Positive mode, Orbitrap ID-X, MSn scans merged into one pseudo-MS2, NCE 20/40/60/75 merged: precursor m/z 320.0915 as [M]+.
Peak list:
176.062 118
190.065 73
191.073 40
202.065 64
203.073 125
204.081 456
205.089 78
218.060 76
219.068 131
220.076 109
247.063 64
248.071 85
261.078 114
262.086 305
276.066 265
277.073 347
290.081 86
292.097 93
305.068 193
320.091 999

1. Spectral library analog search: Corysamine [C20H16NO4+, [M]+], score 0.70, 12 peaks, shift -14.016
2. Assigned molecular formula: C19H14NO4+
3. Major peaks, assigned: 305.068 C18H11NO4+, 277.073 C17H11NO3+, 276.066 C17H10NO3+, 262.086 C17H12NO2+, 261.078 C17H11NO2+, 219.068 C15H9NO+, 204.081 C15H10N+, 203.073 C15H9N+
4. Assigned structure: c12cc3c(cc1cc1[n+](c2)CCc2cc4c(cc2-1)OCO4)OCO3
5. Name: Pseudocoptisine
6. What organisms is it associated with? Thalictrum przewalskii
